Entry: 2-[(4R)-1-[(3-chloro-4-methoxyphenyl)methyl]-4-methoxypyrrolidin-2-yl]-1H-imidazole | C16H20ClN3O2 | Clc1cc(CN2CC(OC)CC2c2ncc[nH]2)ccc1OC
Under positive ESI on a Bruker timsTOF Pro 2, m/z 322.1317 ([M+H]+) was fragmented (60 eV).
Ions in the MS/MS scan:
{155.027, 100} [C8H8ClO+]
{77.039, 56} [C6H5+]
{105.034, 41} [C7H5O+]
{91.055, 3} [C7H7+]
